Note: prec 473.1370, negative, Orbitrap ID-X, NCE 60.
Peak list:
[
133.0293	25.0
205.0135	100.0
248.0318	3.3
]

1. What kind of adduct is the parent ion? [M+Cl]-
2. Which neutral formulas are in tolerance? C25H26O7 (-0.6 ppm), C24H29F3S2 (+3.0 ppm), C15H28Cl2N8O3 (+3.3 ppm); 107 CHNOPSFCl formulas within 5 ppm
3. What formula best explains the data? C25H26O7
4. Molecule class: Lipids and lipid-like molecules > Fatty Acyls > Fatty acid esters
5. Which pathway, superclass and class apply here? Shikimates and Phenylpropanoids / Lignans / Neolignans
6. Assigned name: 2-O-methylbutyrolactone I
7. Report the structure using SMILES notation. C1(=O)OC(Cc2ccc(O)c(CC=C(C)C)c2)(C(=O)OC)C(c2ccc(O)cc2)=C1OC
8. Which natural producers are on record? Aspergillus flavipes
